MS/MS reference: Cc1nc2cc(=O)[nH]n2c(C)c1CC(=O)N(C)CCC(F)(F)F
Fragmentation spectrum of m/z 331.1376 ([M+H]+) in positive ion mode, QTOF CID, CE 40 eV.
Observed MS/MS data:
over 30%	176.083
5 to 30%	148.087 [C8H10N3+] 149.095 204.078 [C10H10N3O2+] 331.137 [C14H18F3N4O2+]
up to 5%	122.085
